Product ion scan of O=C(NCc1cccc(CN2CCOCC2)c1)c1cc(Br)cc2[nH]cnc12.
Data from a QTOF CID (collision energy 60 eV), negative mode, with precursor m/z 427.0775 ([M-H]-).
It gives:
78.9189: 100 Br-,
193.9478: 25 C7H3BrN2-,
194.9553: 20 C7H4BrN2-,
194.9615: 4,
341.0185: 33
CCS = 195.0
